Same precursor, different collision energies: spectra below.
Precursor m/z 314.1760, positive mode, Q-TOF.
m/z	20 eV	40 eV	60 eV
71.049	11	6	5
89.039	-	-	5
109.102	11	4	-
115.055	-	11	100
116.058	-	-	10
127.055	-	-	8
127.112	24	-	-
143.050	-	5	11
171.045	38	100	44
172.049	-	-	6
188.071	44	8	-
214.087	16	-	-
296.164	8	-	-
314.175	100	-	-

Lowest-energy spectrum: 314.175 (C19H24NO3+) on top. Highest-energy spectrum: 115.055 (C9H7+) on top.
Adduct: [M+H]+
Fragments: 214.087 C13H12NO2+; 188.071 C11H10NO2+; 171.045 C11H7O2+; 143.050 C10H7O+; 127.112 C8H15O+; 115.055 C9H7+; 109.102 C8H13+; 71.049 C4H7O+
Formula: C19H23NO3
Smiles: C(C)(CCC1CCCO1)NC(=O)c1occc1-c1ccccc1
